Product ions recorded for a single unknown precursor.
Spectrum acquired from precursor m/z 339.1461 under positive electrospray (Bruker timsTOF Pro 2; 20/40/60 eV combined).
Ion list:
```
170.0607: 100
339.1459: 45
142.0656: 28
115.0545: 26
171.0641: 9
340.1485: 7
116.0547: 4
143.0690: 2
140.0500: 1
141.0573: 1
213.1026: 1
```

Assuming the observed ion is [M+H]+, M is 339.1461 - 1.0073 = 338.1388 Da.
Candidates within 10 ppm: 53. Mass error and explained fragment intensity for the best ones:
C18H18N4O3 +2.8 ppm, 94%
C13H19ClN8O +5.3 ppm, 96%
C12H19N8O2P +5.8 ppm, 96%
C15H22N4O3S -7.2 ppm, 96%
C11H15FN10O2 +7.3 ppm, 96%
Coverage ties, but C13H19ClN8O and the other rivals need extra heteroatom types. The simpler C18H18N4O3 is right (+2.8 ppm; RDBE 12).
Peak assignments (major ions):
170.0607 C11H8NO+, loss of C7H11N3O2
142.0656 C10H8N+, loss of C8H11N3O3
Conclusion: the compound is Cc1ccc2cccc(C(=O)N3CCOC(c4nnc(C)o4)C3)c2n1, formula C18H18N4O3.
